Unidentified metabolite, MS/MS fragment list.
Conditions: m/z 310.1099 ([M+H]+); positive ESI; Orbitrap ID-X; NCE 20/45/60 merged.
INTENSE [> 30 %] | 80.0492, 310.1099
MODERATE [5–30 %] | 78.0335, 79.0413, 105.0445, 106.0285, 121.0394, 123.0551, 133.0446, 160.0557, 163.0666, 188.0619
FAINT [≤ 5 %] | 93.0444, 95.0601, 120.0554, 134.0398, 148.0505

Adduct [M+H]+ -> M = 310.1099 - 1.0073 = 309.1026 Da
Formula: C16H12FN5O, +0.1 ppm, RDBE 13 (one of 21 candidates at 5 ppm).
Fragment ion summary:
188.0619 C10H7FN3+, loss of C6H6N2O
163.0666 C9H8FN2+, loss of C7H5N3O
123.0551 C6H7N2O+, loss of C10H6FN3
121.0394 C6H5N2O+, loss of C10H8FN3
120.0554 C6H6N3+, loss of C10H7FN2O
106.0285 C6H4NO+, loss of C10H9FN4
105.0445 C6H5N2+, loss of C10H8FN3O
80.0492 C5H6N+, loss of C11H7FN4O
78.0335 C5H4N+, loss of C11H9FN4O
Structural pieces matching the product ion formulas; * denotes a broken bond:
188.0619 *N=Cc1cn[nH]c1-c1ccc(F)cc1
163.0666 *c1cn[nH]c1-c1ccc(F)cc1
123.0551 *NC(=O)c1ccncc1
121.0394 *NC(=O)c1ccncc1
So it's O=C(NN=Cc1cn[nH]c1-c1ccc(F)cc1)c1ccncc1, which fits C16H12FN5O.
